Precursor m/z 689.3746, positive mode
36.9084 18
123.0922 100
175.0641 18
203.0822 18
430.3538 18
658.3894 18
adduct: [2M+H]+
formula: C18H24N4O3
fragments: 203.0822 C11H11N2O2+, 123.0922 C7H11N2+
smiles: c1(C2CN(C(=O)NC(C)c3cccc(O)c3)CCO2)cnn(CC)c1
instrument: Bruker timsTOF Pro 2
collision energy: 60 eV
ccs: 246.9
